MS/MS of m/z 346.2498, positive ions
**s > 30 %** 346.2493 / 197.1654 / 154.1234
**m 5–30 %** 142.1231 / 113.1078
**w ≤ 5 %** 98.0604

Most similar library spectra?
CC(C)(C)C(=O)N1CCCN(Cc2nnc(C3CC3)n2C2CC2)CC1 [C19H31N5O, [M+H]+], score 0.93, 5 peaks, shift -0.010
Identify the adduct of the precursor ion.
[M+H]+
Which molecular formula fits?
C20H31N3O2
Assign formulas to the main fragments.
197.1654 C11H21N2O+; 154.1234 C9H16NO+; 142.1231 C8H16NO+
Please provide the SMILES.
Cc1ccccc1NC(=O)CCN1CCCN(C(=O)C(C)(C)C)CC1
Instrument:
Bruker timsTOF Pro 2
Energy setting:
stepped 20/40/60 eV
CCS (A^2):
185.6
